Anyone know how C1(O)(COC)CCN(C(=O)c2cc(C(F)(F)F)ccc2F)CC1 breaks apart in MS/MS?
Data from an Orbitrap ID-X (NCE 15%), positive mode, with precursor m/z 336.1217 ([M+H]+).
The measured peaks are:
{"ions": [[336.1213, 296], [318.1108, 1000], [286.0847, 799], [191.0113, 138]]}
